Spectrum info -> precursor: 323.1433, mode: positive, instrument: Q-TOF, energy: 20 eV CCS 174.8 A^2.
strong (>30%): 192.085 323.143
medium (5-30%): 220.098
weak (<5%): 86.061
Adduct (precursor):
[M+H]+
Formula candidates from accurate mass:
C16H22N2O3S (+2.8 ppm), C8H18F4N6O3 (-5.1 ppm), C11H22F4N2O2S (+6.9 ppm), C13H26N2O3S2 (-7.6 ppm); 45 CHNOPSFCl formulas within 10 ppm
Which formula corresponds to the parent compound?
C16H22N2O3S
Fragment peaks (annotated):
220.098 C12H14NO3+; 192.085 C11H14NS+
double_bond_equivalents:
7
Enter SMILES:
CCNC(=O)COC(=O)C(c1ccccc1)N1CCSCC1
What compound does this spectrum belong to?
(ethylcarbamoyl)methyl 2-phenyl-2-(thiomorpholin-4-yl)acetate
